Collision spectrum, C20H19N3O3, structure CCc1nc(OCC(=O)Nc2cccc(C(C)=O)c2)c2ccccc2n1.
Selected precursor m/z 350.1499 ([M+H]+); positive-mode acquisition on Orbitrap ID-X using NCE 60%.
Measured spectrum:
above 30% of base peak | 175.0865 [C10H11N2O+] 187.0864 [C11H11N2O+]
5-30% | 68.0492 130.0649 [C9H8N+] 148.0754 [C9H10NO+] 157.0758 [C10H9N2+] 158.0598 [C10H8NO+]
below 5% | 43.0177 [C2H3O+] 120.0441 [C7H6NO+] 134.0598 [C8H8NO+] 215.0817 [C12H11N2O2+]
